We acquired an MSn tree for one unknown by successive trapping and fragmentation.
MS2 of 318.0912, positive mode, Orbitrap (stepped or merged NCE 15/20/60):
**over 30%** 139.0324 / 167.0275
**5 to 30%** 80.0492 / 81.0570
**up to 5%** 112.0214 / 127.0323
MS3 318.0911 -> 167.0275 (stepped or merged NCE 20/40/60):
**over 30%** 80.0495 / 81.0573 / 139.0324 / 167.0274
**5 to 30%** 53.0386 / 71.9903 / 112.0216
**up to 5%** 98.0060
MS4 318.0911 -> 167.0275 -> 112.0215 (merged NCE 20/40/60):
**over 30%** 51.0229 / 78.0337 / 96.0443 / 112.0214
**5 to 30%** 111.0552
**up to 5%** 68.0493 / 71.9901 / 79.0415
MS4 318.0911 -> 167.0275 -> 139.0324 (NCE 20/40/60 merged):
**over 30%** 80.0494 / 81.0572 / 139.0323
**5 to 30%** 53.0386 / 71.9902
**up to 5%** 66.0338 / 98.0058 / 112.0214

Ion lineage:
C15H16N3O3S+ -(C8H9NO2)-> C7H7N2OS+ -(C2HNO)-> C5H6NS+
C15H16N3O3S+ -(C8H9NO2)-> C7H7N2OS+ -(CO)-> C6H7N2S+
Question: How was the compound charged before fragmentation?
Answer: [M+H]+
Question: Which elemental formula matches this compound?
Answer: C15H15N3O3S
Question: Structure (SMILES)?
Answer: COC(=O)c1ccccc1NC(=O)CSc1nccc(C)n1
